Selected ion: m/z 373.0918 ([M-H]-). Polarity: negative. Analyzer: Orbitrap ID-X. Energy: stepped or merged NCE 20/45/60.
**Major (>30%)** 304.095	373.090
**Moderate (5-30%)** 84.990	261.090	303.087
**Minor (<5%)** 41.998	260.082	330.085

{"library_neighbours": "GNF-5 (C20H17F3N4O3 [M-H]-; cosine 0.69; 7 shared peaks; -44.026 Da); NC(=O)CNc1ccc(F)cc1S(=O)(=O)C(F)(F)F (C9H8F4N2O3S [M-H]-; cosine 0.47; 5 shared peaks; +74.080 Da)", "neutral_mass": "374.0991", "candidate_formulas": "C18H13F3N4O2 (0.0 ppm), C13H23ClO10 (+2.9 ppm), C22H21Cl2F (-3.6 ppm), C15H14N6O6 (+4.3 ppm); 72 CHNOPSFCl formulas within 5 ppm", "formula": "C18H13F3N4O2", "precursor_ion": "C18H12F3N4O2-", "fragments": "304.095 C17H12N4O2-; 84.990 CF3O-; 41.998 CNO-", "diagnostic_ions": "41.998 = cyanate", "rdbe": "13", "class": "Diazines / Pyrimidines and pyrimidine derivatives", "smiles": "NC(=O)c1cccc(-c2cc(Nc3ccc(OC(F)(F)F)cc3)ncn2)c1", "name": "GNF-2"}
